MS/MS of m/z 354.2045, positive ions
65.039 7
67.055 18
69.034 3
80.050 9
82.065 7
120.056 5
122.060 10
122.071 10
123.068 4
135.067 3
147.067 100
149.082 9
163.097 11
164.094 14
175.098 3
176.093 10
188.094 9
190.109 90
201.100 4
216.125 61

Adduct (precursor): [M+H]+. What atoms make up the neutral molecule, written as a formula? C18H23N7O. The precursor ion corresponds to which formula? C18H24N7O+. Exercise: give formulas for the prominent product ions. 216.125 C11H14N5+, 190.109 C9H12N5+, 147.067 C7H7N4+. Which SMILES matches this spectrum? Cc1nc(N2CCN(Cc3ncc(C4CC4)o3)CC2)c2cnn(C)c2n1. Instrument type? Bruker timsTOF Pro 2. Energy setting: 60 eV. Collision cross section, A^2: 191.6.
